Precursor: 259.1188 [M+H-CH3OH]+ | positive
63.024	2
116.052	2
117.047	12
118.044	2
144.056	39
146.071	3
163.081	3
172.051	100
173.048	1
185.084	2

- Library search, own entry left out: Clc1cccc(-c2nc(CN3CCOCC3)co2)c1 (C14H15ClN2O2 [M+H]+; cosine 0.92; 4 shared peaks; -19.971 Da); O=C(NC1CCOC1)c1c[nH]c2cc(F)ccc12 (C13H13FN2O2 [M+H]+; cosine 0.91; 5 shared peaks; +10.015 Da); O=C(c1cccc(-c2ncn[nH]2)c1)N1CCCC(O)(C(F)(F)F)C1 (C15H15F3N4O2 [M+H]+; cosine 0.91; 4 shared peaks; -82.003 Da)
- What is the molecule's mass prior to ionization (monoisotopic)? 290.1379
- Formula: C14H18N4O3
- Determine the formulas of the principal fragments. 172.051 C9H6N3O+, 144.056 C8H6N3+
- Structure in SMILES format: COCC(O)CN(C)C(=O)c1ccc(-c2ncn[nH]2)cc1
- Which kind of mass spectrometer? Bruker timsTOF Pro 2
- Collision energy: 40 eV
- Collision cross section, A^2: 160.4
